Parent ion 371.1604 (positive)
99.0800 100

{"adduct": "[M+H]+", "neutral_mass": "370.1529", "formula": "C20H22N2O5", "rdbe": "11", "groups": "ester, amide, methoxy, benzene ring, pyridine", "smiles": "COC(=O)c1ccc(NC(=O)c2ccnc(OCC3CCOCC3)c2)cc1", "instrument": "Orbitrap ID-X", "collision_energy": "15% (normalized)"}
